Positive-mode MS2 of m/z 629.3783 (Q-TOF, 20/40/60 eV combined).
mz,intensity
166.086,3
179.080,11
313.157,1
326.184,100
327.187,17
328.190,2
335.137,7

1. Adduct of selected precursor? [2M+Na]+
2. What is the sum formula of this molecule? C17H25N3O2
3. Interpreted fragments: 326.184 C17H25N3NaO2+; 179.080 C7H12N2NaO2+
4. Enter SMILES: CCN(CC)C(=O)CNC(=O)N1CCC(c2ccccc2)C1
